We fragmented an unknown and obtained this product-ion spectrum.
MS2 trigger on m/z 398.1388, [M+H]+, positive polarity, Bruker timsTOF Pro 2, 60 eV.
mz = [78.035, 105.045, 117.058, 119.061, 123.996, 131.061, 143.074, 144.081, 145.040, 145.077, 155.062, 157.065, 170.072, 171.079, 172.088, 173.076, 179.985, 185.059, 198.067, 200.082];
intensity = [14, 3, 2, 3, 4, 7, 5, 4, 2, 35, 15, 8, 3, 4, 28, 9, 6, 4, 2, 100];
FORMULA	C20H20ClN5O2
SMILES	CCc1c(C(=O)Nc2ccc(Cl)c(C(=O)N(C)C)c2)cnn1-c1ccccn1
